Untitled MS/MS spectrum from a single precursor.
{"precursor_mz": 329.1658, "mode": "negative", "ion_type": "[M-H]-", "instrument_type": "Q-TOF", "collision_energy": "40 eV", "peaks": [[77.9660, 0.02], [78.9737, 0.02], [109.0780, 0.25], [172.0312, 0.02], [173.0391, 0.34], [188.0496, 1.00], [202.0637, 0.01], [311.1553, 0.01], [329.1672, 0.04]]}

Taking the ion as [M-H]-, the neutral mass is 329.1658 + 1.0073 = 330.1731 Da.
Accurate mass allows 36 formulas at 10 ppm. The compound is C14H26N4O3S (+1.6 ppm, 4 rings plus double bonds).
Annotated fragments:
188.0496 C6H10N3O2S-, loss of C8H15NO
173.0391 C6H9N2O2S-, loss of C8H16N2O
109.0780 C6H9N2-, loss of C8H16N2O3S
Our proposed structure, Cc1nn(C)c(C)c1S(=O)(=O)NCC(O)CN1CCCCC1, matches the formula C14H26N4O3S.
